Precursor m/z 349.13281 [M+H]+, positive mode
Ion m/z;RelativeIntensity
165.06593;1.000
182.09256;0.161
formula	C16H20N4O3S
fragments	182.09256 C8H12N3O2+; 165.06593 C8H9N2O2+
smiles	CC(Cc1ccsc1)NC(=O)NCc1cn(C2CC2)c(=O)[nH]c1=O
instrument	Orbitrap ID-X
collision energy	NCE 20%
